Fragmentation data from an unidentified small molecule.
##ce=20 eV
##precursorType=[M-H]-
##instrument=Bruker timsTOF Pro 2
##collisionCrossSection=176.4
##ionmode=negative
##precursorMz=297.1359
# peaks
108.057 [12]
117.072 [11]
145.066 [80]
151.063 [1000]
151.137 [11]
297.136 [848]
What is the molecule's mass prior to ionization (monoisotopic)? 298.1430. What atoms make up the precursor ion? C16H17N4O2-. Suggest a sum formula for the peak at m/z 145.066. C10H9O-. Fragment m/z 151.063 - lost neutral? C10H10O. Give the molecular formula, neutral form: C16H18N4O2. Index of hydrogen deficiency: 10. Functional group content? amide; benzene ring; furan. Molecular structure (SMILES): O=C(NCCc1n[nH]c(C)n1)c1oc2c(C)cccc2c1C.
